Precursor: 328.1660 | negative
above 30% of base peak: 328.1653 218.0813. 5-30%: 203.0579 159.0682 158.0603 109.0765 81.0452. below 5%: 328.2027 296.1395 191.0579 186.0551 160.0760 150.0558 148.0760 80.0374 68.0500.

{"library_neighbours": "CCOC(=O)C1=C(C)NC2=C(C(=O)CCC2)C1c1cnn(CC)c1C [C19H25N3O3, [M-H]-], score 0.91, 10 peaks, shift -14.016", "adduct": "[M-H]-", "candidate_formulas": "C14H27F3NO2P (+0.4 ppm), C12H24N7O2P (+1.1 ppm), C18H23N3O3 (-2.0 ppm), C9H25FN7O3P (-2.4 ppm); 18 CHNOPSFCl formulas within 5 ppm", "formula": "C18H23N3O3", "fragments": "218.0813 C12H12NO3-; 203.0579 C11H9NO3-; 159.0682 C10H9NO-; 109.0765 C6H9N2-; 81.0452 C4H5N2-", "groups": "ester, ketone, methoxy, pyrazole", "smiles": "CCn1cc(C2C(C(=O)OC)=C(C)NC3=C2C(=O)CCC3)c(C)n1", "instrument": "Orbitrap ID-X", "collision_energy": "merged NCE 20/45/60"}
